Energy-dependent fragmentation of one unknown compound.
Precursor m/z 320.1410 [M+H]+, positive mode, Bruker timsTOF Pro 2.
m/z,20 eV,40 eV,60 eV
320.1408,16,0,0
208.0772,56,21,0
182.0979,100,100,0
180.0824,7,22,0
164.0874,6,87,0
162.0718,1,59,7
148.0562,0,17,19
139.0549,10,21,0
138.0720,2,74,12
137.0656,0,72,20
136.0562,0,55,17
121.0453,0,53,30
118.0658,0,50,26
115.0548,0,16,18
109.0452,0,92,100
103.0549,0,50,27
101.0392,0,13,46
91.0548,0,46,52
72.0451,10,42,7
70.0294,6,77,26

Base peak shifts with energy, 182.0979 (C10H13FNO+) first, then 109.0452 (C7H6F+) at the top of the ramp.
1. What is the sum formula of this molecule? C16H18FN3O3
2. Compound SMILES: Cc1noc(C)c1NC(=O)N1CCOC(c2ccccc2F)C1
3. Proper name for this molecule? N-(3,5-dimethyl-1,2-oxazol-4-yl)-2-(2-fluorophenyl)morpholine-4-carboxamide
